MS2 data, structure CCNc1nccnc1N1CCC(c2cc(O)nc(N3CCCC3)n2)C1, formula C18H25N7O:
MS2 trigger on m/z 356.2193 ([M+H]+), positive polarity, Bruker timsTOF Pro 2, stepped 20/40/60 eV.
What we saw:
strong (>30%): 356.2196 [C18H26N7O+] 243.1245 206.1294 [C11H16N3O+]
medium (5-30%): 218.1292 [C12H16N3O+] 151.0984 [C7H11N4+] 122.0603 97.0763 136.0746 114.1028 172.0876 [C10H10N3+]
weak (<5%): 94.0654 121.0516 [C5H5N4+] 204.1140 [C11H14N3O+] 108.0567 [C5H6N3+] 135.0670 [C6H7N4+]
Ion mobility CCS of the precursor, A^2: 187.5
